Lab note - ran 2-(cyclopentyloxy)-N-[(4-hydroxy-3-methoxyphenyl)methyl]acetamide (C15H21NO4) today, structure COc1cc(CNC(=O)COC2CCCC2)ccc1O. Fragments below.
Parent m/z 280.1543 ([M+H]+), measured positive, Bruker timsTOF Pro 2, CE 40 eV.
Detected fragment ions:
77.0388=29 = C6H5+; 79.0544=30 = C6H7+; 94.0390=87; 109.0644=29 = C7H9O+; 122.0350=64 = C7H6O2+; 135.0437=22 = C8H7O2+; 137.0599=1000 = C8H9O2+
CCS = 253.6
